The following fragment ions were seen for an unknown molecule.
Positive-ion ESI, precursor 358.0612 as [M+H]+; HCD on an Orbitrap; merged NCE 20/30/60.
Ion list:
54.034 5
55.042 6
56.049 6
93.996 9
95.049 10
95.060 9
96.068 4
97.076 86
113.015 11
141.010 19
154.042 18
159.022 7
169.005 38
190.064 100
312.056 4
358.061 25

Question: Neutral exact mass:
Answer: 357.0550
Question: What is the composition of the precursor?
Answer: C14H17ClN3O4S+
Question: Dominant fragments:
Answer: 190.064 C6H12N3O2S+; 169.005 C8H6ClO2+; 97.076 C5H9N2+
Question: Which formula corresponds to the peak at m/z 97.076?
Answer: C5H9N2+
Question: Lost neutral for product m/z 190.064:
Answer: C8H5ClO2
Question: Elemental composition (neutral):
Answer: C14H16ClN3O4S
Question: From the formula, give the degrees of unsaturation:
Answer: 8
Question: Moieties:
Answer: carboxylic acid; sulfonamide; benzene ring; pyrazole; aryl chloride
Question: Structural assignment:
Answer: Cc1cnn(C)c1S(=O)(=O)N(C)C(C(=O)O)c1ccccc1Cl
